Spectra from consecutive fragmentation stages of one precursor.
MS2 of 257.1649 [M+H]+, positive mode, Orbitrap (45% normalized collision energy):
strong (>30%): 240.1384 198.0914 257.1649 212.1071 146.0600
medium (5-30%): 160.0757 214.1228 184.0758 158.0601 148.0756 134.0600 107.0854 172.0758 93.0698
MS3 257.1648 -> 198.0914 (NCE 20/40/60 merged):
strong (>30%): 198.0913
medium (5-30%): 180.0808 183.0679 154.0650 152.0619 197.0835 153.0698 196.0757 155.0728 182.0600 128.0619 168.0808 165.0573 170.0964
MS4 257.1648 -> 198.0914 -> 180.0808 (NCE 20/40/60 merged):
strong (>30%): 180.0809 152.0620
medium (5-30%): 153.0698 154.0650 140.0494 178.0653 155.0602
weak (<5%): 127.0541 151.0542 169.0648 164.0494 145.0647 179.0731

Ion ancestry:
C16H21N2O+ -(C3H9N)-> C13H12NO+ -(H2O)-> C13H10N+
What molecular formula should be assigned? C16H20N2O. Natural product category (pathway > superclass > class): Alkaloids > Pseudoalkaloids. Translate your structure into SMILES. CC1=CC2Cc3[nH]c(=O)ccc3C3(C1)NCCCC23. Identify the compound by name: huperzine b.
